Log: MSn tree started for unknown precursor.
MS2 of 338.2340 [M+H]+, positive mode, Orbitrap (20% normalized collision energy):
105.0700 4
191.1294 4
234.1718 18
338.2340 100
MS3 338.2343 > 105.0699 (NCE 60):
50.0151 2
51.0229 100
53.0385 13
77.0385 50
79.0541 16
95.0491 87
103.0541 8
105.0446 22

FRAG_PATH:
C20H28N5+ -(C12H19N5)-> C8H9+
Q: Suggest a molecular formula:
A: C20H27N5
Q: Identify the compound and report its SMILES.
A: CC(c1ccccc1)N1CCN(c2cc(N3CCCC3)ncn2)CC1
